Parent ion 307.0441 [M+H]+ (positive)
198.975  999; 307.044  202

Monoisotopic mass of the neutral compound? 306.0368. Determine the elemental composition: C14H15BrN2O. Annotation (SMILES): COc1ccc(Br)cc1CNCc1ccccn1. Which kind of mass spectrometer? Orbitrap ID-X. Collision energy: NCE 20%.
